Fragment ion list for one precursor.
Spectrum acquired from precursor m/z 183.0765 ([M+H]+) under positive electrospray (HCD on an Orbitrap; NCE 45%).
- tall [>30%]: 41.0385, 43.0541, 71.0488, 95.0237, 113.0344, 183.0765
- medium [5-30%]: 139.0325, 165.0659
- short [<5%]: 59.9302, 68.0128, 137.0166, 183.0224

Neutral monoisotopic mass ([M+H]+): 183.0765 - 1.0073 = 182.0692 Da
Considering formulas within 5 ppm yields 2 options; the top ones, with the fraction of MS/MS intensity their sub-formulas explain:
C8H10N2O3 +0.4 ppm, 97%
C6H12F2N2S +1.6 ppm, 26%
Alternative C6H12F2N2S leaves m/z 71.0488 unexplained; C8H10N2O3 annotates it as C4H7O+.
Fragment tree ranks C8H10N2O3 first (+0.4 ppm, RDBE 5).
Formulas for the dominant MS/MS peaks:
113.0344 C4H5N2O2+, loss of C4H6O
95.0237 C4H3N2O+, loss of C4H8O2
71.0488 C4H7O+, loss of C4H4N2O2
43.0541 C3H7+, loss of C5H4N2O3
41.0385 C3H5+, loss of C5H6N2O3
Interpreted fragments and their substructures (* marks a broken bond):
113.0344 *n1cnc(C(=O)O)c1
95.0237 *C(=O)c1cn(*)cn1
71.0488 *C1CCOC1
Assigned: 1-(Oxolan-3-yl)-1H-imidazole-4-carboxylic acid / C8H10N2O3 / O=C(O)c1cn(C2CCOC2)cn1
